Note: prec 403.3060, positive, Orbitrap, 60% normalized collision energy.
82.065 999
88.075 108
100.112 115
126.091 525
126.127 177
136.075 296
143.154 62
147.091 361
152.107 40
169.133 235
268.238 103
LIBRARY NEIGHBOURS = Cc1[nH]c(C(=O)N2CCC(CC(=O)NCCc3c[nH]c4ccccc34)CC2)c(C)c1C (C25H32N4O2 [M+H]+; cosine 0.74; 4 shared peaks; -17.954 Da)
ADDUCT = [M+H]+
CANDIDATE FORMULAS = C23H38N4O2 (-1.9 ppm), C16H35FN10O (+2.0 ppm), C20H39FN4O3 (-4.7 ppm); 12 CHNOPSFCl formulas within 5 ppm
FORMULA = C23H38N4O2
FRAGMENTS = 169.133 C9H17N2O+; 147.091 C9H11N2+; 136.075 C8H10NO+; 126.127 C8H16N+; 126.091 C7H12NO+; 100.112 C6H14N+; 88.075 C4H10NO+; 82.065 C5H8N+
SMILES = C1(CC(=O)NCCN2CCCCCC2)CCN(C(=O)c2[nH]c(C)c(C)c2C)CC1
